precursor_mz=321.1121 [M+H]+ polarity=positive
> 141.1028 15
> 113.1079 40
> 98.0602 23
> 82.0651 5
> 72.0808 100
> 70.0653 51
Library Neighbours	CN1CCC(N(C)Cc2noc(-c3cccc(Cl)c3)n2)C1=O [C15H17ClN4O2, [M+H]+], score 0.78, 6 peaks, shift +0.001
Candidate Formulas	C15H17ClN4O2 (+2.6 ppm), C15H19F3O2S (-3.0 ppm), C12H20F4O3S (-6.6 ppm), C18H13FN4O (-7.9 ppm); 70 CHNOPSFCl formulas within 10 ppm
Formula	C15H17ClN4O2
Fragments	141.1028 C7H13N2O+; 113.1079 C6H13N2+; 98.0602 C5H8NO+; 82.0651 C5H8N+; 72.0808 C4H10N+; 70.0653 C4H8N+
Smiles	CN1CCC(N(C)Cc2nc(-c3cccc(Cl)c3)no2)C1=O
Instrument	Bruker timsTOF Pro 2
Collision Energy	60 eV
Ccs	172.4
